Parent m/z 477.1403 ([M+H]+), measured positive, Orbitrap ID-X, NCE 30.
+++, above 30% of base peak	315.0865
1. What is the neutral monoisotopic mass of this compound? 476.1319
2. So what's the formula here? C23H24O11
3. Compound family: Flavonoid glycosides
4. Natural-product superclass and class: Shikimates and Phenylpropanoids / Flavonoids
5. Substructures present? phenol; alcohol; methoxy; glycoside; benzene ring
6. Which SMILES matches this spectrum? COc1cc2oc(-c3ccc(OC4OC(CO)C(O)C(O)C4O)cc3)cc(=O)c2c(O)c1OC
7. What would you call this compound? Cirsimarin
8. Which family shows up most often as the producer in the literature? Asteraceae
